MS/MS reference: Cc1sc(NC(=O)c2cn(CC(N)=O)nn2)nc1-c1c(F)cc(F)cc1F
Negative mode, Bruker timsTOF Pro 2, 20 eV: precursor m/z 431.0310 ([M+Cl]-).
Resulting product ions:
**large** 123.0200 [C5H3N2O2-]	395.0546 [C15H10F3N6O2S-]
**medium** 367.0617 [C14H10F3N6OS-]	304.0341
**small** 243.0234	367.0467
